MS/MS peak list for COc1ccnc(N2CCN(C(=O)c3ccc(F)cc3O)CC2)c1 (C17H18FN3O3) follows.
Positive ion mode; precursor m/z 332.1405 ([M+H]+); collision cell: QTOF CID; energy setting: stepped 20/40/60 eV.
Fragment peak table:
83.030  2; 108.045  9; 108.069  3; 125.071  6; 136.064  3; 139.020  11; 151.087  83; 177.103  5; 194.130  100; 332.141  29
